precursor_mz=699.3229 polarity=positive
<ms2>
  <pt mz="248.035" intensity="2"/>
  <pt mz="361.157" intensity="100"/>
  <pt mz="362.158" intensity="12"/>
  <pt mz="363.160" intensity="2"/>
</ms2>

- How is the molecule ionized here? [2M+Na]+
- Monoisotopic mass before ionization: 338.1664
- what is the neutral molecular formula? C17H26N2O3S
- Substructure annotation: sulfone; urea; benzene ring
- Predicted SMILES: c1c(CNC(=O)N2CCCC(C)CC2)cccc1CS(C)(=O)=O
- What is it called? N-{[3-(methanesulfonylmethyl)phenyl]methyl}-4-methylazepane-1-carboxamide
- MS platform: Bruker timsTOF Pro 2
- Energy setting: 40 eV
- CCS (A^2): 249.3
